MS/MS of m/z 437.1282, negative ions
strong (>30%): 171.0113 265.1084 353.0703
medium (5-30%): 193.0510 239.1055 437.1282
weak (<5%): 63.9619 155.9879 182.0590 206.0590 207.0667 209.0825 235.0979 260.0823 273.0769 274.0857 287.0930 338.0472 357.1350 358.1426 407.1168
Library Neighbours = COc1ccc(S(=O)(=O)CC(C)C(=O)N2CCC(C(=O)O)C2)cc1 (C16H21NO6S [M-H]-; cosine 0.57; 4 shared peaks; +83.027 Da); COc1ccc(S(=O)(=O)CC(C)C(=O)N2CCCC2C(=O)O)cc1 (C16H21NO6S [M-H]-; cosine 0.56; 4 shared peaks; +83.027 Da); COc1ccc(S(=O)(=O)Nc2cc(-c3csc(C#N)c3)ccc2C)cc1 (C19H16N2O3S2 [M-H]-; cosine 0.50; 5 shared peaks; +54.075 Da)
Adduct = [M-H]-
Candidate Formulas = C15H16F6N8O (+0.8 ppm), C20H24F2N4OS2 (-1.1 ppm), C22H22N4O4S (-1.6 ppm), C15H19FN10O3S (+1.9 ppm), C15H19F5N8S (-4.3 ppm); 132 CHNOPSFCl formulas within 5 ppm
Formula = C22H22N4O4S
Fragments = 353.0703 C17H13N4O3S-, 265.1084 C15H13N4O-, 171.0113 C7H7O3S-
Smiles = c12ccccc1nc1c(S(=O)(=O)c3ccc(OC)cc3)c(N)n(CC3CCCO3)c1n2
Instrument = Orbitrap ID-X
Collision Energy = NCE 45
